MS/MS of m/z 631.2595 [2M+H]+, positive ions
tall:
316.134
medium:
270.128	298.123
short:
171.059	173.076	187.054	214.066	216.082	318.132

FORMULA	C13H21N3O4S
SMILES	CC(C)Cn1cnc(S(=O)(=O)N2CCC(C(=O)O)CC2)c1
INSTRUMENT	Bruker timsTOF Pro 2
COLLISION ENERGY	20/40/60 eV combined
CCS	238.9
